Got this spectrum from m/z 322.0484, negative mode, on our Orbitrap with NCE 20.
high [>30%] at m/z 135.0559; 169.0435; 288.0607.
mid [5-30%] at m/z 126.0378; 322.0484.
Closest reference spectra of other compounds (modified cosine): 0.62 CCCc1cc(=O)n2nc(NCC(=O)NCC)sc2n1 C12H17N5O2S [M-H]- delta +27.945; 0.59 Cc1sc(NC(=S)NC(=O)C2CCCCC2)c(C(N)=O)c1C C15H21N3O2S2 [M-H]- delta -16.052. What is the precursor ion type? [M-H]-. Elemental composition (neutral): C14H14FN3OS2. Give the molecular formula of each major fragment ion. 169.0435 C7H9N2OS-; 126.0378 C6H8NS-. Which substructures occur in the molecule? amide, aniline nitrogen, benzene ring, thiophene, aryl fluoride. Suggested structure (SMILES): Cc1sc(NC(=S)Nc2ccc(F)cc2)c(C(N)=O)c1C.
